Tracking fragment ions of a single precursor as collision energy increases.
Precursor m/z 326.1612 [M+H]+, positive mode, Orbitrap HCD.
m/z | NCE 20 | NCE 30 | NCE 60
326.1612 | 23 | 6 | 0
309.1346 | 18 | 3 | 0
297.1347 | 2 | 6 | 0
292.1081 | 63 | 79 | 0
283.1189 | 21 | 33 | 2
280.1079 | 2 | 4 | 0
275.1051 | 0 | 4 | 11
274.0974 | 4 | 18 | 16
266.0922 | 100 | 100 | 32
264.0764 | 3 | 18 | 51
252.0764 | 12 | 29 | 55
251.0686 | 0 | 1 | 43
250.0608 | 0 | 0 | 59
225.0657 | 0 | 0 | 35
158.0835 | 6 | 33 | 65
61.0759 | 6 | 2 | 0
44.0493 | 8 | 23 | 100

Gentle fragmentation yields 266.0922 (C15H12N3O2+) as the main ion, while stronger fragmentation makes 44.0493 (C2H6N+) the main ion.
1. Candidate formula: C17H19N5O2
2. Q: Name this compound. Pixantrone
3. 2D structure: NCCNc1ccc(NCCN)c2c1C(=O)c1ccncc1C2=O
